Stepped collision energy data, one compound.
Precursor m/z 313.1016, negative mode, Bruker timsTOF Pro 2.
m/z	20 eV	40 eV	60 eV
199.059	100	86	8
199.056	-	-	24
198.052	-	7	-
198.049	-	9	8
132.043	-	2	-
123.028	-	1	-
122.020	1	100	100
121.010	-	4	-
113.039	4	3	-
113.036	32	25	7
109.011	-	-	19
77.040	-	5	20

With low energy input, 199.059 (C13H11S-) is the prominent product ion; with high energy input, 122.020 (C7H6S-) is.
- Which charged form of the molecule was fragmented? [M-H]-
- Fragmentation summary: 199.059 C13H11S-, 122.020 C7H6S-, 113.036 C4H5N2O2-, 109.011 C6H5S-, 77.040 C6H5-
- Molecular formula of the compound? C17H18N2O2S
- Structure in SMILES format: CC(NC(=O)C(Sc1ccccc1)c1ccccc1)C(N)=O
- Molecule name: 2-[2-phenyl-2-(phenylsulfanyl)acetamido]propanamide
